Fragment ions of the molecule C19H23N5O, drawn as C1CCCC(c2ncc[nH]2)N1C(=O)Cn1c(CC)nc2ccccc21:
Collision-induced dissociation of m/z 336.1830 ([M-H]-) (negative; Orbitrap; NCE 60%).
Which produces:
[
(41.998,80) CNO-
(67.030,7) C3H3N2-
(106.053,31) C6H6N2-
(117.046,12) C7H5N2-
(133.077,11) C8H9N2-
(143.062,41) C9H7N2-
(144.069,41) C9H8N2-
(145.077,11) C9H9N2-
(150.104,100) C8H12N3-
(157.077,35) C10H9N2-
(159.093,7) C10H11N2-
(176.060,9)
]
